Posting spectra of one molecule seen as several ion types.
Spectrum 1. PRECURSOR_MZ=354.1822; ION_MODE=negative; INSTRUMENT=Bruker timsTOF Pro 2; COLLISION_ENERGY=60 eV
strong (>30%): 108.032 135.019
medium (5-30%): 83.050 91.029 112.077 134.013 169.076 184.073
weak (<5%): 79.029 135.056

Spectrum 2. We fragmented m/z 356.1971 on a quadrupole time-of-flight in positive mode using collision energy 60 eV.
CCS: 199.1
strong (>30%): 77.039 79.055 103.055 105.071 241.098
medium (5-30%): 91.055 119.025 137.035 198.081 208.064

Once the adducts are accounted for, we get 355.1895 from 354.1822 as [M-H]-, 355.1898 from 356.1971 as [M+H]+.
MolecularFormula: C20H25N3O3. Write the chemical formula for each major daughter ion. from the [M+H]+ precursor, 241.098 C14H13N2O2+, 105.071 C8H9+, 103.055 C8H7+, 79.055 C6H7+, 77.039 C6H5+. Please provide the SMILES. Cc1ccc(Oc2ccc(NC(=O)N3CCC(O)C(C)C3)cn2)cc1C.
